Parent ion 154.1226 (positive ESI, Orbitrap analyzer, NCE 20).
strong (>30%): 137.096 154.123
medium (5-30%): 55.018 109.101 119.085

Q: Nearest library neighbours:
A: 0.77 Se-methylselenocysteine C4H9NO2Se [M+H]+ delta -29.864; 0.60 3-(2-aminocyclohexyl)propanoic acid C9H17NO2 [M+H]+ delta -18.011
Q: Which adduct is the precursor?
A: [M+H-H2O]+
Q: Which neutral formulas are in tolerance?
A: C9H17NO2 (-0.2 ppm)
Q: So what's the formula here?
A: C9H17NO2
Q: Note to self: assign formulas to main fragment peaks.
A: 137.096 C9H13O+, 119.085 C9H11+, 109.101 C8H13+, 55.018 C3H3O+
Q: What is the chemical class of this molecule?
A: Carboxylic acids and derivatives / Amino acids, peptides, and analogues
Q: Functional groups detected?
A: carboxylic acid, primary amine
Q: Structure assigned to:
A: gabapentin
Q: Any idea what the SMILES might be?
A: NCC1(CC(=O)O)CCCCC1
